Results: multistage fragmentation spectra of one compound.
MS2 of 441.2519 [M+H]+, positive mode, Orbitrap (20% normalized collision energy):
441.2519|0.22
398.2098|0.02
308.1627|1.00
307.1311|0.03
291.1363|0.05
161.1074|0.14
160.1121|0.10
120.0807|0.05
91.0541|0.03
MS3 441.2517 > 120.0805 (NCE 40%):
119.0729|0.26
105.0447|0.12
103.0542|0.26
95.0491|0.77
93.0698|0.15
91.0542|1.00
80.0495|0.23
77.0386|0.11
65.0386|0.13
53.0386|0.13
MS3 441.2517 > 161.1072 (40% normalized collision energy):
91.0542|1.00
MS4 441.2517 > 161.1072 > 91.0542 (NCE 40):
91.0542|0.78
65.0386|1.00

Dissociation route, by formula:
C25H29N8+ -(C17H19N7)-> C8H10N+
C25H29N8+ -(C15H16N6)-> C10H13N2+ -(C3H6N2)-> C7H7+
{"formula": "C25H28N8", "smiles": "NCc1cccc(CNc2ncnc3c(N4CCN(Cc5ccccc5)CC4)ncnc23)c1"}
